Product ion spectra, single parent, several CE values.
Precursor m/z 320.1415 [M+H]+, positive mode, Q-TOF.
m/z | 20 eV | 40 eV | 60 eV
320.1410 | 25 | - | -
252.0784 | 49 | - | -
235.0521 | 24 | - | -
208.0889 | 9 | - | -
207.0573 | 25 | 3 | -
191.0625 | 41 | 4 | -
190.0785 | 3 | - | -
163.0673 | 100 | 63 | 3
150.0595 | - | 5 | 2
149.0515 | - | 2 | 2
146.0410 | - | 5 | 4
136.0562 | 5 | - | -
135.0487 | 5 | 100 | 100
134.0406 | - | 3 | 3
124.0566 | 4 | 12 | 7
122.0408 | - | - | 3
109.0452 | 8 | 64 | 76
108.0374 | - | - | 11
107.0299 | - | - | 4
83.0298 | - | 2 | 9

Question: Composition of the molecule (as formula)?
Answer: C16H18FN3O3
Question: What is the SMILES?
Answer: Fc1ccc(Cc2noc(=O)n2CC(=O)NC2CCCC2)cc1
